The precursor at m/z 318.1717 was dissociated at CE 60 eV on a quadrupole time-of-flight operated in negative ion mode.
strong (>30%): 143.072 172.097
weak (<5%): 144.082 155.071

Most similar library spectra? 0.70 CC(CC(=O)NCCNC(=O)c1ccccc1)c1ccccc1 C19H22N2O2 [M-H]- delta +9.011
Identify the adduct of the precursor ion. [M-H]-
Calc. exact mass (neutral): 319.1784
Formulas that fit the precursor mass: C11H25N7O2S (-0.2 ppm), C18H25NO4 (+1.9 ppm), C16H27F2NOS (+2.6 ppm); 20 CHNOPSFCl formulas within 10 ppm
Molecular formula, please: C18H25NO4
Fragment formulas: 172.097 C8H14NO3-; 155.071 C8H11O3-; 143.072 C7H11O3-
Deduced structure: Cc1ccc(CC(=O)NCC(C(=O)O)C2CCOCC2)cc1C
